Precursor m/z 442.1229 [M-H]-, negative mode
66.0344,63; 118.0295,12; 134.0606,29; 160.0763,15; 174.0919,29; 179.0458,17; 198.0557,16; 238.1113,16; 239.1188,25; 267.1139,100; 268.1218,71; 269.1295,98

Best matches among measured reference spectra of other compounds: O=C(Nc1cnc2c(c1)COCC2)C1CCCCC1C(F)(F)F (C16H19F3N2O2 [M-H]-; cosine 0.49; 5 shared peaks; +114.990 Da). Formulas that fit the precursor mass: C26H14FN7 (+1.6 ppm), C18H24ClFN5O3P (+2.8 ppm), C22H22FN3O4S (-3.0 ppm); 125 CHNOPSFCl formulas within 5 ppm. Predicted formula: C22H22FN3O4S. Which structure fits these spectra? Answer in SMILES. COc1ccc(CN(C(=O)c2cc(S(=O)(=O)Nc3ccccc3F)c[nH]2)C2CC2)cc1. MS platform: Orbitrap ID-X. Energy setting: NCE 45%.
